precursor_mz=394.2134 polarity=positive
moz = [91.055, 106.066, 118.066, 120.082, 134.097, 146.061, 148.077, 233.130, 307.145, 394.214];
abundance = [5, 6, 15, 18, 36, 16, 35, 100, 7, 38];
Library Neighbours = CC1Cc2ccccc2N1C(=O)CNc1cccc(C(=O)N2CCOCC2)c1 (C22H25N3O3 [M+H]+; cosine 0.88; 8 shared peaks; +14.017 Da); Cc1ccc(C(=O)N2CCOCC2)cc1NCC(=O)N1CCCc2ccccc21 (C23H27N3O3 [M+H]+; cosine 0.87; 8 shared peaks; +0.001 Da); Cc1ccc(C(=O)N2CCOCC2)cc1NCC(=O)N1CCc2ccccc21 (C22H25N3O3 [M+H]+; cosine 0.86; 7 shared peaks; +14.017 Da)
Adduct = [M+H]+
Neutral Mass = 393.2052
Formula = C23H27N3O3
Smiles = Cc1c(NCC(=O)N2c3ccccc3CC2C)cccc1C(=O)N1CCOCC1
Instrument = Bruker timsTOF Pro 2
Collision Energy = 20/40/60 eV combined
Ccs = 206.6
